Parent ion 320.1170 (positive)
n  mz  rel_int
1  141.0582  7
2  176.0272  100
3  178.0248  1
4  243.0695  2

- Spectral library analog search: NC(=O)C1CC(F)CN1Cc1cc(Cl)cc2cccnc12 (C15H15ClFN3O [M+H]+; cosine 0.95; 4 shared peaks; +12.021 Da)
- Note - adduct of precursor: [M+H]+
- Possible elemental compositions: C13H19ClFN3O3 (-0.5 ppm), C16H18ClN3O2 (+3.0 ppm), C19H14FN3O (-7.4 ppm); 53 CHNOPSFCl formulas within 10 ppm
- What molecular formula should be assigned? C16H18ClN3O2
- Annotated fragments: 176.0272 C10H7ClN+; 141.0582 C10H7N+
- What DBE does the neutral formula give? 9
- Resolved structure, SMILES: COC1CC(C(N)=O)N(Cc2ccc(Cl)c3cccnc23)C1
- Instrument: Bruker timsTOF Pro 2
- Energy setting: 40 eV
- Collision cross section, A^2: 166.1
